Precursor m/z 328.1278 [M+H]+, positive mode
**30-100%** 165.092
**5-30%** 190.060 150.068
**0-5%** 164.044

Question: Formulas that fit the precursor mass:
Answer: C11H26N3O2PS2 (+0.4 ppm), C15H16F3N3O2 (+3.2 ppm), C9H18F5N3O4 (-3.7 ppm), C18H13N7 (-8.3 ppm), C14H24ClF2NOS (-9.2 ppm); 51 CHNOPSFCl formulas within 10 ppm
Question: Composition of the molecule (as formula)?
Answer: C15H16F3N3O2
Question: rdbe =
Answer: 8
Question: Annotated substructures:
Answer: methoxy, benzene ring, pyrimidine, trifluoromethyl
Question: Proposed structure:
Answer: COc1ccc(OC)c(C(C)Nc2nccc(C(F)(F)F)n2)c1
Question: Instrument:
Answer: Bruker timsTOF Pro 2
Question: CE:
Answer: 20 eV
Question: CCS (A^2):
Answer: 172.5
